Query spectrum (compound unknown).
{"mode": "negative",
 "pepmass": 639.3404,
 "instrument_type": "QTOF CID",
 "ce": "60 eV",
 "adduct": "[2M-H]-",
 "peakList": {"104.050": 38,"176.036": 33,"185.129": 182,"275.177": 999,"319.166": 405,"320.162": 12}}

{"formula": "C17H24N2O4", "smiles": "CC(C)CC1COCCN1C(=O)NCc1ccc(C(=O)O)cc1"}
